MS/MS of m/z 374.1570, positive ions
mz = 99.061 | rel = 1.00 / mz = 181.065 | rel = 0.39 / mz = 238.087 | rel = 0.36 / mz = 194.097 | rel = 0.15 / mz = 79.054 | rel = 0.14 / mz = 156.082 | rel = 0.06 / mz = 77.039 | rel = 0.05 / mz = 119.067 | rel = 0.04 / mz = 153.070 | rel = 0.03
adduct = [M+H]+
candidate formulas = C8H20F5N7O4 (+0.1 ppm), C16H24F5NOS (-0.4 ppm), C21H21F2NO3 (+2.1 ppm), C15H23N3O8 (+3.2 ppm), C11H25F2N7OS2 (-8.8 ppm); 81 CHNOPSFCl formulas within 10 ppm
formula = C21H21F2NO3
diagnostic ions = 77.039 = phenyl
smiles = CN(C(=O)c1ccccc1-c1ccccc1C(=O)O)C1CCC(F)(F)CC1
instrument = Bruker timsTOF Pro 2
collision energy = 40 eV
ccs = 182.3
